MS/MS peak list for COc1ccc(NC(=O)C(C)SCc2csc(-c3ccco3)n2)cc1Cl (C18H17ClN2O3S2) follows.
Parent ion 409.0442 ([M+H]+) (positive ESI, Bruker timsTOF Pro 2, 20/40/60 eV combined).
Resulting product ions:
[70.995, 13] C3H3S+; [94.029, 2]; [136.022, 3] C7H6NS+; [164.017, 100] C8H6NOS+; [195.989, 2] C8H6NOS2+; [224.021, 31] C10H10NOS2+; [252.015, 12] C11H10NO2S2+; [409.045, 25] C18H18ClN2O3S2+
